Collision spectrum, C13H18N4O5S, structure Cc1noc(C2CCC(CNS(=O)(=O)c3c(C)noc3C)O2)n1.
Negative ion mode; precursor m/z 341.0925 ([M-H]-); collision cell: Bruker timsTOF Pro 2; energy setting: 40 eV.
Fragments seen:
strong (>30%): 182.094 [C8H12N3O2-] 126.056 [C6H8NO2-]
medium (5-30%): 175.018 [C5H7N2O3S-] 125.072 [C6H9N2O-] 201.034 [C7H9N2O3S-] 145.077 215.050 [C8H11N2O3S-] 96.045 [C5H6NO-]
CCS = 178.4
